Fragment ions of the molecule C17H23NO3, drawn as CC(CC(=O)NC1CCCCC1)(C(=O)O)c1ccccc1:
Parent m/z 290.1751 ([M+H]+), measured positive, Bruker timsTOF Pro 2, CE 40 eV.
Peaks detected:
83.0859 100
91.0547 52
100.1126 3
105.0707 3
117.0704 7
119.0861 80
121.0652 28
145.0651 8
CCS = 167.1
